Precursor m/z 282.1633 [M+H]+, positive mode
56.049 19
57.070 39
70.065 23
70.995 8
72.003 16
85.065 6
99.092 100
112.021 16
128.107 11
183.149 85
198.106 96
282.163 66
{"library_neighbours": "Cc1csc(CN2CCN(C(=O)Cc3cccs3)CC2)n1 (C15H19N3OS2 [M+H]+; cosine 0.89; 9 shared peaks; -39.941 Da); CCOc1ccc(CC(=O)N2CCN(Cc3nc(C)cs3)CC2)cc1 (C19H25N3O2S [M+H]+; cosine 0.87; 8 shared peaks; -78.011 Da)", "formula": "C14H23N3OS", "diagnostic_ions": "57.070 = butyl cation", "rdbe": "5", "groups": "amide, tertiary amine, piperazine, thiazole", "smiles": "CCCCC(=O)N1CCN(Cc2nc(C)cs2)CC1", "instrument": "Orbitrap ID-X, MSn scans merged into one pseudo-MS2", "collision_energy": "NCE 20/30/40/60 merged"}
